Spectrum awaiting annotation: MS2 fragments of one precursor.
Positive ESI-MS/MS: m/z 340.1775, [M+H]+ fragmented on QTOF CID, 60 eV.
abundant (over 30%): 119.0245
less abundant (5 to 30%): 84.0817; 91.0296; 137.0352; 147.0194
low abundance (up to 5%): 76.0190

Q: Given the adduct [M+H]+, what is the neutral mass? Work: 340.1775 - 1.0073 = 339.1702 Da.
Accurate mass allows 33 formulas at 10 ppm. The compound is C18H21N5O2 (+2.1 ppm, 11 rings plus double bonds).
Fragment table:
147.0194 C7H3N2O2+, loss of C11H19N3
119.0245 C6H3N2O+, loss of C12H19N3O
91.0296 C5H3N2+, loss of C13H19N3O2
84.0817 C5H10N+, loss of C13H12N4O2; tetrahydropyridinium (piperidine type)
These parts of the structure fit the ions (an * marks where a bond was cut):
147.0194 *C(=O)Nc1ccc(C(*)=O)nc1
119.0245 *c1ccc(C(N)=O)nc1
91.0296 *Nc1ccc(*)nc1
84.0817 *C1CCCN(*)C1
Output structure NC(=O)c1ccc(NC(=O)N2CCCC(Nc3ccccc3)C2)cn1, formula C18H21N5O2.
